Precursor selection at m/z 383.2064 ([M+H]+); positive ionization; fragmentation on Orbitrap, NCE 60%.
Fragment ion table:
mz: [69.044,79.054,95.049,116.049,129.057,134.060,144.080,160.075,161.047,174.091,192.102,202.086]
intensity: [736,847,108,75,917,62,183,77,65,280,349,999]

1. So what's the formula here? C21H26N4O3
2. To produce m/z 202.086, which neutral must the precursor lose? C9H15N3O
3. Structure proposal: c1ccn(CC2CC(O)C(NC(=O)c3cccc4c3ccn4CCOC)C2)n1
